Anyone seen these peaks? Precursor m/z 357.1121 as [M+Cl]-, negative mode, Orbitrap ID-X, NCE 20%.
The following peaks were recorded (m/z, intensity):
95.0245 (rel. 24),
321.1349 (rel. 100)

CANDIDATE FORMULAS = C18H18N4O2 (-0.9 ppm), C13H19ClN8 (+1.8 ppm), C12H23ClF4N2O (-2.5 ppm), C13H21F3N4S (-3.7 ppm), C11H15FN10O (+3.9 ppm); 20 CHNOPSFCl formulas within 5 ppm
FORMULA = C18H18N4O2
PRECURSOR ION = C18H18ClN4O2-
FRAGMENTS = 321.1349 C18H17N4O2-; 95.0245 C4H3N2O-
NEUTRAL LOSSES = ClH (hydrogen chloride) to 321.1349
SMILES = O=C(c1c[nH]c2ccccc12)N1CCCC(Oc2cccnn2)C1
